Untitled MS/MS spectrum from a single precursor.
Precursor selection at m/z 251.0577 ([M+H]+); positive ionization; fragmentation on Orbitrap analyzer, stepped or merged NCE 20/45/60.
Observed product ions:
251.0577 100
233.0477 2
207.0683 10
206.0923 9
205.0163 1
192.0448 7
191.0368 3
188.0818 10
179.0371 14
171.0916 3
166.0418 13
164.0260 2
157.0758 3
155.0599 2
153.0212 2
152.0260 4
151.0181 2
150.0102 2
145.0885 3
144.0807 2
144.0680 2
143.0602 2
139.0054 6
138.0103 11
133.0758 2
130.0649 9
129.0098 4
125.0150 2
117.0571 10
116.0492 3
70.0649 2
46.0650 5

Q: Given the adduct [M+H]+, what is the neutral mass? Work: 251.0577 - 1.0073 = 250.0504 Da.
Mass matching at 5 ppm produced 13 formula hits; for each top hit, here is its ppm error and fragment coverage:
C11H11N2O3P -1.2 ppm, 88%
C12H11ClN2O2 -1.9 ppm, 88%
C7H8F2N4O4 -3.7 ppm, 60%
Explained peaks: C12H11ClN2O2 ties C11H11N2O3P. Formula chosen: C12H11ClN2O2 (-1.9 ppm, RDBE 8).
Top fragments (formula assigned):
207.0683 C11H12ClN2+, loss of carbon dioxide (CO2)
192.0448 C10H9ClN2+, loss of C2H3O2
179.0371 C9H8ClN2+, loss of C3H4O2
157.0758 C10H9N2+, loss of C2H3ClO2
Verdict: c1ccc(-n2ncc(C(=O)O)c2CC)c(Cl)c1 (formula C12H11ClN2O2).
